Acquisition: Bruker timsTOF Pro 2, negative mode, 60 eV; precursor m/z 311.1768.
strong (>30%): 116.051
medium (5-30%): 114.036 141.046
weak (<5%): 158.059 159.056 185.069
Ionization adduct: [M-H]-
Mass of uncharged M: 312.1838
Which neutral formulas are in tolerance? C19H24N2O2 (+1.0 ppm), C14H30FO4P (-8.0 ppm), C16H28N2O2S (-9.8 ppm); 26 CHNOPSFCl formulas within 10 ppm
Elemental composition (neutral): C19H24N2O2
Precursor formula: C19H23N2O2-
Report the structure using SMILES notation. O=C(NC1CCOC2(CCCCC2)C1)c1cccc2cc[nH]c12
